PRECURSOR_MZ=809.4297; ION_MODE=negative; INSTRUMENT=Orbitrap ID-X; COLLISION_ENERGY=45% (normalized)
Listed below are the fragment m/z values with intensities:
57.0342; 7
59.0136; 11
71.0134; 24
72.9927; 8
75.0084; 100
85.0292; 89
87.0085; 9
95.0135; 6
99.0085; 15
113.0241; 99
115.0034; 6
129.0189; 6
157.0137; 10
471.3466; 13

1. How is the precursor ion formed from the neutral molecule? [M-H]-
2. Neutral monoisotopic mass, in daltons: 810.4402
3. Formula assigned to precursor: C42H65O15-
4. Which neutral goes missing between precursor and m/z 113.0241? C37H60O12
5. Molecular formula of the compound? C42H66O15
6. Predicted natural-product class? Terpenoids / Triterpenoids / Oleanane triterpenoids
7. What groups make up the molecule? carboxylic acid; ester; alcohol; glycoside
8. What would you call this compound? Ilexoside xlviii
9. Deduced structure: CC1(C)CCC2(C(=O)OC3OC(CO)C(O)C(O)C3O)CCC3(C)C(=CCC4C5(C)CCC(OC6OC(C(=O)O)C(O)C(O)C6O)C(C)(CO)C5CCC43C)C2C1
